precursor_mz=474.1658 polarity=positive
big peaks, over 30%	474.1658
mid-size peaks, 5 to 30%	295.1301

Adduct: [M+H]+
Neutral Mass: 473.1587
Formula: C22H19F4N7O
Fragments: 295.1301 C15H15N6O+
Name: AD80
Smiles: CC(C)n1nc(-c2ccc(NC(=O)Nc3cc(C(F)(F)F)ccc3F)cc2)c2c(N)ncnc21
Instrument: Orbitrap ID-X
Collision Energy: 20% (normalized)
